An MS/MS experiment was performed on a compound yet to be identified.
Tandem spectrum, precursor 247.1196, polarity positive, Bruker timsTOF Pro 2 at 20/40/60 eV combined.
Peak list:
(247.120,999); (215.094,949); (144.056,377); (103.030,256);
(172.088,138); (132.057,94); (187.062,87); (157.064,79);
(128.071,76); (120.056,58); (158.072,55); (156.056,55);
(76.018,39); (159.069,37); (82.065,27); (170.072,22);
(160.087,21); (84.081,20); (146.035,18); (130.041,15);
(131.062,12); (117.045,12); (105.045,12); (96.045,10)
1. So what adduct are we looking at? [M+H]+
2. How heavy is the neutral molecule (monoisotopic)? 246.1117
3. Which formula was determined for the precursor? C12H15N4O2+
4. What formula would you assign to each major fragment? 215.094 C11H11N4O+, 172.088 C10H10N3+, 144.056 C8H6N3+, 132.057 C7H6N3+, 103.030 C6H3N2+
5. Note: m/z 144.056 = C8H6N3+
6. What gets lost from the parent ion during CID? CH4O (methanol) to 215.094
7. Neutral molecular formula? C12H14N4O2
8. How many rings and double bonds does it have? 8
9. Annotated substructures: methoxy; aniline nitrogen; nitrile; carbamate; pyridine; pyrrolidine
10. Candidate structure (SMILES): COC(=O)N1CCC(Nc2ccc(C#N)cn2)C1
